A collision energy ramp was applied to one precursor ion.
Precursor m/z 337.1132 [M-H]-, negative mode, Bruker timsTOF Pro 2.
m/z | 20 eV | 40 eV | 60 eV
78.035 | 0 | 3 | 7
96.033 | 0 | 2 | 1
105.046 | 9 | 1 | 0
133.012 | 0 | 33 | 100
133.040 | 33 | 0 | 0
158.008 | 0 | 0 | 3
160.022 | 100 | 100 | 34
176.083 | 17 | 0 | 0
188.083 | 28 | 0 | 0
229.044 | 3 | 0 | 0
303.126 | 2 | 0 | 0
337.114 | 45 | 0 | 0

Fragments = 176.083 C9H10N3O-; 160.022 C9H6NS-; 133.040 C7H5N2O-
Formula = C18H18N4OS
Smiles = CC(NC(=O)NCc1ccncc1)c1nc(-c2ccccc2)cs1
